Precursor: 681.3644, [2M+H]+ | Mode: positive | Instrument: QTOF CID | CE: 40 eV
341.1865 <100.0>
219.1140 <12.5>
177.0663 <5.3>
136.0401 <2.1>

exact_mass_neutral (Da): 340.1787. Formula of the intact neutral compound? C20H24N2O3. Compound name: 1-methyl-4-[4-(2-phenylethoxy)piperidine-1-carbonyl]-1,2-dihydropyridin-2-one. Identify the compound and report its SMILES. Cn1ccc(C(=O)N2CCC(OCCc3ccccc3)CC2)cc1=O.
